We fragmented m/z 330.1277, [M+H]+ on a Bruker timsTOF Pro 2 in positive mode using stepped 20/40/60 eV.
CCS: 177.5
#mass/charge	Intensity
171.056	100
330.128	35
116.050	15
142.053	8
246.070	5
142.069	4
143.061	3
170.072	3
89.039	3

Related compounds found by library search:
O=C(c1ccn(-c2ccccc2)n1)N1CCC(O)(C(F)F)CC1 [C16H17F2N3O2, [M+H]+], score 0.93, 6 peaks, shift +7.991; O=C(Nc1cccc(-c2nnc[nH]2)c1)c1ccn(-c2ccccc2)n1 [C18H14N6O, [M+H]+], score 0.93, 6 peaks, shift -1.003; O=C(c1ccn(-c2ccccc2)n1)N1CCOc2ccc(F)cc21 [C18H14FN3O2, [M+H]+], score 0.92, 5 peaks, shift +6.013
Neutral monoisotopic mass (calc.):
329.1198
Elemental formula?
C17H19N3O2S
Which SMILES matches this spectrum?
O=C(c1ccn(-c2ccccc2)n1)N1CCSC2COCCC21
